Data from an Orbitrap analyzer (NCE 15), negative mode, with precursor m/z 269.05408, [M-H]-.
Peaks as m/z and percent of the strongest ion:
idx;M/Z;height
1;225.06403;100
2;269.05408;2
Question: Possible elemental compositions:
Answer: C11H20Cl2OS (+0.6 ppm), C12H9F3N2O2 (-0.9 ppm), C7H15FN4O2S2 (-2.6 ppm), C15H8F2N2O (+3.3 ppm), C15H11FN2S (-5.0 ppm); 18 CHNOPSFCl formulas within 5 ppm
Question: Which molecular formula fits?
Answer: C12H9F3N2O2
Question: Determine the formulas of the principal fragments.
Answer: 225.06403 C11H8F3N2-
Question: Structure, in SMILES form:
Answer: Cc1cccc(-n2ncc(C(=O)O)c2C(F)(F)F)c1
